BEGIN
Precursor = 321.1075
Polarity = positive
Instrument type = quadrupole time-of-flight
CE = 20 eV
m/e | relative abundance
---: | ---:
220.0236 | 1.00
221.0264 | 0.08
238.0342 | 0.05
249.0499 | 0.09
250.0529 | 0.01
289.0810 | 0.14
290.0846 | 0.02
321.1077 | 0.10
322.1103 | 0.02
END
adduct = [M+H]+
neutral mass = 320.0995
candidate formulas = C14H11F3N6 (+1.5 ppm), C16H17FN2O2S (+2.3 ppm), C13H21ClF4S (+4.3 ppm), C9H14F2N8OS (+7.2 ppm); 71 CHNOPSFCl formulas within 10 ppm
formula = C16H17FN2O2S
fragments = 289.0810 C15H14FN2OS+; 249.0499 C12H10FN2OS+; 220.0236 C11H7FNOS+
neutral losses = CH4O (methanol) to 289.0810
smiles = C1CN(C(=O)c2csc(Cc3ccccc3F)n2)C1COC
name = 2-[(2-fluorophenyl)methyl]-4-[2-(methoxymethyl)azetidine-1-carbonyl]-1,3-thiazole
